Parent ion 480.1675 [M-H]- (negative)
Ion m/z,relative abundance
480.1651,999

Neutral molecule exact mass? 481.1745. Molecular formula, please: C27H31NO3S2. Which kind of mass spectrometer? Orbitrap ID-X. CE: NCE 20%.
